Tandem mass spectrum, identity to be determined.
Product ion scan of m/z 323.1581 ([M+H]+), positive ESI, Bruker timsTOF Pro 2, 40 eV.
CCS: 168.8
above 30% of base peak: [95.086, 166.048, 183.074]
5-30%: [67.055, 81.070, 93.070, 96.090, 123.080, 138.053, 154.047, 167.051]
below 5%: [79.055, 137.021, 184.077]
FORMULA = C14H21F3N2O3
GROUPS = amide, alcohol, pyrrolidine, trifluoromethyl
SMILES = NC(=O)C1CN(C(=O)CC2(O)CCCCC2)CC1C(F)(F)F
